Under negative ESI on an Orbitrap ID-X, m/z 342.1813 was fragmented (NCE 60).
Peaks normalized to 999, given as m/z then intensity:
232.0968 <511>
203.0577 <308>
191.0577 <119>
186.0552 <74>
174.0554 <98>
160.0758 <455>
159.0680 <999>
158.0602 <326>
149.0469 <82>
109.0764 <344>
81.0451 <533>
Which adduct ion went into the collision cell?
[M-H]-
Suggest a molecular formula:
C19H25N3O3
Which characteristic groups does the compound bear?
ester, ketone, pyrazole
In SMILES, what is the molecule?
CCOC(=O)C1=C(C)NC2=C(C(=O)CCC2)C1c1cnn(CC)c1C
